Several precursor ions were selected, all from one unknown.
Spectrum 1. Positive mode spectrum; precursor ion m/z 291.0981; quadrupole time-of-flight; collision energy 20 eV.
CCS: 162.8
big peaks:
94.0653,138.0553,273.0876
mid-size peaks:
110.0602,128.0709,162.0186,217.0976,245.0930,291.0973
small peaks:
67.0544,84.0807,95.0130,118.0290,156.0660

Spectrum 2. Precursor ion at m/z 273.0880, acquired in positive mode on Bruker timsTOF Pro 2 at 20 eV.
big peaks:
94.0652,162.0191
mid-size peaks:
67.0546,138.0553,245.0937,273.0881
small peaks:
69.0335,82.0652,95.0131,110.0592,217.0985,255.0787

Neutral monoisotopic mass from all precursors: 290.0908 from 291.0981 as [M+H]+, 290.0913 from 273.0880 as [M+H-H2O]+.
1. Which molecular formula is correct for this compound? C14H14N2O5
2. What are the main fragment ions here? from the [M+H-H2O]+ precursor, 245.0937 C13H13N2O3+; 162.0191 C8H4NO3+; 138.0553 C7H8NO2+; 94.0652 C6H8N+; 67.0546 C5H7+
3. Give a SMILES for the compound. O=C(O)C1CCCN(C(=O)c2cc(-c3ccco3)on2)C1
4. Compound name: 1-[5-(furan-2-yl)-1,2-oxazole-3-carbonyl]piperidine-3-carboxylic acid
